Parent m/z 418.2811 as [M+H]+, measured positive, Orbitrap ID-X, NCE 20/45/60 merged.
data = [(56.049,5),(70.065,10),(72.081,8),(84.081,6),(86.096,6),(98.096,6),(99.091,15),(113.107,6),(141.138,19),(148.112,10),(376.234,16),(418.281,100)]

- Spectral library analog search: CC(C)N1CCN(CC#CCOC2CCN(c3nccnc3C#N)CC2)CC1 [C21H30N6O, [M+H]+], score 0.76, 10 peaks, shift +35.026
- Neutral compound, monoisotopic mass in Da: 417.2740
- Formula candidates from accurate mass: C20H37F2N5S (+0.1 ppm), C22H35N5O3 (-0.4 ppm), C17H38F3N5OS (-2.6 ppm), C21H39NO7 (+2.8 ppm); 16 CHNOPSFCl formulas within 5 ppm
- Elemental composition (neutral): C22H35N5O3
- Which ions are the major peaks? 376.234 C19H30N5O3+, 141.138 C8H17N2+, 99.091 C5H11N2+
- List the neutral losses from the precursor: C3H6 (propene) to 376.234
- SMILES: CC(C)N1CCN(CC#CCOC2CCN(c3cc(=O)n(C)c(=O)n3C)CC2)CC1
